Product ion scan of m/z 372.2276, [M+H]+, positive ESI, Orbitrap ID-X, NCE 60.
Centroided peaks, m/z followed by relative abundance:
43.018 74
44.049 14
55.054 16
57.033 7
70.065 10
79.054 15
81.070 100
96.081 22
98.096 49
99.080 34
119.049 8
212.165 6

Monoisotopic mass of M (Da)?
371.2209
What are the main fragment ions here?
99.080 C6H11O+, 98.096 C6H12N+, 96.081 C6H10N+, 81.070 C6H9+, 79.054 C6H7+, 55.054 C4H7+, 44.049 C2H6N+, 43.018 C2H3O+
Peak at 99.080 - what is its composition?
C6H11O+
Name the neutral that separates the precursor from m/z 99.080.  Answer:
C15H19N3O2
Which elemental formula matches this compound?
C21H29N3O3
Substructures:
tertiary amine, benzene ring, piperidine
Putative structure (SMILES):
C1CCC(COC2CCN(Cc3nnc(-c4ccc(C)cc4)o3)CC2)OC1
